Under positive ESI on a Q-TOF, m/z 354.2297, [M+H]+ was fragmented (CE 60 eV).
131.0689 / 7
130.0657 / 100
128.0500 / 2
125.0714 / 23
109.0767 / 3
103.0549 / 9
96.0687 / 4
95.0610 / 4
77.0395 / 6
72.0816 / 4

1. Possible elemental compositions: C20H27N5O (+2.4 ppm), C17H31N5OS (-7.1 ppm), C14H32ClN5O3 (+8.7 ppm); 21 CHNOPSFCl formulas within 10 ppm
2. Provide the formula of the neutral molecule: C20H27N5O
3. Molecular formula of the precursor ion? C20H28N5O+
4. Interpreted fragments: 130.0657 C9H8N+; 125.0714 C6H9N2O+; 77.0395 C6H5+
5. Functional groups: secondary amine, tertiary amine, benzene ring, indole, morpholine, pyrazole
6. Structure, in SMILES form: CCN1CCOC(CNCc2cccc3cc[nH]c23)C1c1cnn(C)c1
